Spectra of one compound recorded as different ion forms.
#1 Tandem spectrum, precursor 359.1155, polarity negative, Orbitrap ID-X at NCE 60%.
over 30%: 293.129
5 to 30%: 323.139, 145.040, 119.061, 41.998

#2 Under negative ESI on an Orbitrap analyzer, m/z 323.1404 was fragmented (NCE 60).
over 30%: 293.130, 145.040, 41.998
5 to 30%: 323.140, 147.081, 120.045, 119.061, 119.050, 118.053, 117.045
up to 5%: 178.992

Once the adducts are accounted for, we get 324.1461 from 359.1155 as [M+Cl]-; 324.1477 from 323.1404 as [M-H]-.
formula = C19H20N2O3
fragments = from the [M+Cl]- precursor, 323.139 C19H19N2O3-; 293.129 C18H17N2O2-; 145.040 C8H5N2O-; 119.061 C7H7N2-; 41.998 CNO-
smiles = O=C(Nc1cnc2c(c1)COCC2)c1cccc(C2CCOC2)c1
